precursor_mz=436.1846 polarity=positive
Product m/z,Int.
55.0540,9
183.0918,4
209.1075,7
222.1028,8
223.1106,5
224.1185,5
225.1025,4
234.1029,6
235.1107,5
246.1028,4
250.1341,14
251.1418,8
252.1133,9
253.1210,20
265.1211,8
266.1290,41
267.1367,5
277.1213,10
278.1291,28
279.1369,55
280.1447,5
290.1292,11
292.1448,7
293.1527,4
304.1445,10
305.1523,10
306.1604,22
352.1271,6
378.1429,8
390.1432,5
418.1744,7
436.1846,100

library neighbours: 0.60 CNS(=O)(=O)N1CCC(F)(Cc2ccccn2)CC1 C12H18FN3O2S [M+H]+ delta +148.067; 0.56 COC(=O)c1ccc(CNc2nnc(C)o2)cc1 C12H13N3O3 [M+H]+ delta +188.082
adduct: [M+H]+
formula: C22H24F3N3O3
smiles: Cc1cc(-c2ccc3nc(C4CCOCC4)n(CCOC(F)(F)F)c3c2)cn(C)c1=O
instrument: Orbitrap ID-X, MSn scans merged into one pseudo-MS2
collision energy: stepped or merged NCE 20/40/60
